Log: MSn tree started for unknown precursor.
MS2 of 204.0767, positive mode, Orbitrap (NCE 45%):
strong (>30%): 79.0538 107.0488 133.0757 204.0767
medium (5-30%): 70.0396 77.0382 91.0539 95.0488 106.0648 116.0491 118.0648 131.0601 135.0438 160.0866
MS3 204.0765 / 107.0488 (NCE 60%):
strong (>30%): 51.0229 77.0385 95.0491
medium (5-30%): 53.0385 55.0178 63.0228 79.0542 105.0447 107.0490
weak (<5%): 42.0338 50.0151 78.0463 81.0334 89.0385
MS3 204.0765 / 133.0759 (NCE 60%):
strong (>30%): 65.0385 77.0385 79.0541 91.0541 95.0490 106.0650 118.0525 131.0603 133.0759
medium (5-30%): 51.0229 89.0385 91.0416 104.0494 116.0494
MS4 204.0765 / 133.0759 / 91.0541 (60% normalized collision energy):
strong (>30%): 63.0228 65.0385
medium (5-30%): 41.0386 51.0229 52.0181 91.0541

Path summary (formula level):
C10H10N3O2+, minus C3H3N3O gives C7H7O+
{"adduct": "[M+H]+", "formula": "C10H9N3O2", "smiles": "Cc1cc(C(=O)O)ccc1-n1cncn1"}
